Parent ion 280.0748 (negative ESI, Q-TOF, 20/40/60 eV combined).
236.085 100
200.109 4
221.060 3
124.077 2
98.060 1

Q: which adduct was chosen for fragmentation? [M-H]-. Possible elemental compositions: C14H16ClNO3 (+0.7 ppm), C13H16NO4P (+1.4 ppm), C8H16F4NO3P (+6.0 ppm); 31 CHNOPSFCl formulas within 10 ppm. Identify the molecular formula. C14H16ClNO3. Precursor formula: C14H15ClNO3-. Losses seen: CO2 (carbon dioxide) to 236.085. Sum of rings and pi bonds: 7. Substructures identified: carboxylic acid, amide, benzene ring, aryl chloride. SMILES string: CC(NC(=O)C1(C(=O)O)CCC1)c1cccc(Cl)c1.
